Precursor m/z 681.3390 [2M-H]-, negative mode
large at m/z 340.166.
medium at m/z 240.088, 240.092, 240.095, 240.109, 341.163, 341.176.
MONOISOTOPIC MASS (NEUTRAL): 341.1739
Candidate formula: C19H23N3O3
Parent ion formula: C38H45N6O6-
Major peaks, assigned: 340.166 C19H22N3O3-
Instrument: Bruker timsTOF Pro 2
Energy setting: 20/40/60 eV combined
Collision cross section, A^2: 267.8
